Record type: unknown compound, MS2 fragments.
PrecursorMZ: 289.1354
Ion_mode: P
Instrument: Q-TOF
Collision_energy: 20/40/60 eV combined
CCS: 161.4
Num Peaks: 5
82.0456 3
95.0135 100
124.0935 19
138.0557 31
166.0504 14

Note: [M+H]+ assumed; M = 289.1354 - 1.0073 = 288.1281 Da.
For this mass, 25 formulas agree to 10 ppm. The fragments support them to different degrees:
C13H18F2N2O3 -1.5 ppm, 100%
C8H19ClF2N6O +1.5 ppm, 100%
C10H19F3N2O4 -5.4 ppm, 92%
Parsimony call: C13H18F2N2O3 (-1.5 ppm, RDBE 5) beats C8H19ClF2N6O, which covers the fragments equally but needs more heteroatom kinds.
Product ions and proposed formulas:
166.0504 C8H8NO3+, loss of C5H11F2N
124.0935 C5H12F2N+, loss of C8H7NO3
82.0456 C2H6F2N+, loss of C11H13NO3
Fragments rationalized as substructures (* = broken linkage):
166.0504 *C(=O)C(C)NC(=O)c1ccoc1
124.0935 *N(CCC)CC(F)F
82.0456 *N(*)CC(F)F
Answer: C13H18F2N2O3, CCCN(CC(F)F)C(=O)C(C)NC(=O)c1ccoc1
